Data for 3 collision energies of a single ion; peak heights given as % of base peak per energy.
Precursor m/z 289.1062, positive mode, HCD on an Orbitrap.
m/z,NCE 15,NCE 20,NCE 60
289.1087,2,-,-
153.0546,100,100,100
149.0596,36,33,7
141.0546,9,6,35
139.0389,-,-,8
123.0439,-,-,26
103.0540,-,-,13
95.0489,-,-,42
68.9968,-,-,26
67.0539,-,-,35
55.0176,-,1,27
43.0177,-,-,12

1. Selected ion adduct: [M+H]+
2. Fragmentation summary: 153.0546 C8H9O3+; 149.0596 C9H9O2+; 141.0546 C7H9O3+; 123.0439 C7H7O2+; 103.0540 C8H7+; 95.0489 C6H7O+; 67.0539 C5H7+; 55.0176 C3H3O+
3. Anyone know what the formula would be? C16H16O5
4. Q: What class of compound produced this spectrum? Linear 1,3-diarylpropanoids
5. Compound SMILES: COc1cc(O)cc(O)c1CCC(=O)c1ccc(O)cc1
6. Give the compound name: Loureirin D
7. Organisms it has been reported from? Dracaena cochinchinensis
